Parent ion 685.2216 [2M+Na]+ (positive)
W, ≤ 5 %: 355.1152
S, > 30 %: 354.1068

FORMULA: C16H17N3O5
RDBE: 10
INSTRUMENT: Bruker timsTOF Pro 2
COLLISION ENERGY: stepped 20/40/60 eV
CCS: 247.2
